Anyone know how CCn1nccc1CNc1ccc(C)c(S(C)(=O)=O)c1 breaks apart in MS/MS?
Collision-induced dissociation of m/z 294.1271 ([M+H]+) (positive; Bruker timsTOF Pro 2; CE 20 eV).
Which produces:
30-100%: m/z 109.0768 294.1275
5-30%: m/z 81.0449 97.0768 198.0588
CCS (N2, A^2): 164.3
